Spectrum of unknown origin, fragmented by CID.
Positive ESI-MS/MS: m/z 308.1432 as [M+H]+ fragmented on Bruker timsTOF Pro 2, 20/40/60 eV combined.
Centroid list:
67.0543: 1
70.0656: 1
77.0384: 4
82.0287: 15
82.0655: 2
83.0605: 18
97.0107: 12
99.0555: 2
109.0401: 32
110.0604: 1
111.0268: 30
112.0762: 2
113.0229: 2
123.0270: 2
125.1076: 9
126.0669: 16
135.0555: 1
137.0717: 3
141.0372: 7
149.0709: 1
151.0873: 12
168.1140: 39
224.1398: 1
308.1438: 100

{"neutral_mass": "307.1354", "fragments": "168.1140 C8H14N3O+, 111.0268 C6H7S+, 109.0401 C5H5N2O+", "formula": "C15H21N3O2S", "rdbe": "7", "smiles": "CC(C)c1nn(C)cc1C(=O)NC(CCO)c1cccs1", "name": "N-[3-hydroxy-1-(thiophen-2-yl)propyl]-1-methyl-3-(propan-2-yl)-1H-pyrazole-4-carboxamide"}
